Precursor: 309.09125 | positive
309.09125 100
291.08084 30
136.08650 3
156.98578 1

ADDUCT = [M+H]+
NEUTRAL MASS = 308.0840
CANDIDATE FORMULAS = C14H14ClFN4O (-0.1 ppm), C12H21O5PS (-2.5 ppm), C9H14ClF5N4 (+4.1 ppm); 32 CHNOPSFCl formulas within 5 ppm
FORMULA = C14H14ClFN4O
FRAGMENTS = 291.08084 C14H13ClFN4+
SMILES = CN(C)c1ccnc(CNC(=O)c2c(F)cccc2Cl)n1
INSTRUMENT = Orbitrap ID-X
COLLISION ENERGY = 20% (normalized)
